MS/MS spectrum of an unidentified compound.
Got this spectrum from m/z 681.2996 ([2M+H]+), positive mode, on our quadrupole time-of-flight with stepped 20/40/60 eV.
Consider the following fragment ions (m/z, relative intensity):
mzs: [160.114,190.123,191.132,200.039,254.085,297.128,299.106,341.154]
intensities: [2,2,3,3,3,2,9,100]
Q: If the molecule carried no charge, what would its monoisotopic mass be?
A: 340.1457
Q: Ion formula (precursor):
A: C32H49N4O8S2+
Q: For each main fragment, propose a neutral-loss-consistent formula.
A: 299.106 C13H19N2O4S+; 200.039 C8H10NO3S+
Q: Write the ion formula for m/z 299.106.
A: C13H19N2O4S+
Q: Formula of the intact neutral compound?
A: C16H24N2O4S
Q: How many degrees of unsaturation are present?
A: 6
Q: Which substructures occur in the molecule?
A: aniline nitrogen; sulfonamide; benzene ring; morpholine
Q: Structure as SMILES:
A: CCC1CN(c2ccc(S(=O)(=O)N3CCOCC3)cc2)CCO1
